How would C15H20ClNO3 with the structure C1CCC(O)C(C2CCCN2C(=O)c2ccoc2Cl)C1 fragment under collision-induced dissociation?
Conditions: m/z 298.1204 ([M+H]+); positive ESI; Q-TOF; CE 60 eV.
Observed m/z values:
mz,intensity,formula
128.9744,100,C5H2ClO2+
86.9643,28,
72.9850,10,C3H2Cl+
100.9799,6,C4H2ClO+
77.0395,4,C6H5+
91.0553,4,C7H7+
79.0549,3,C6H7+
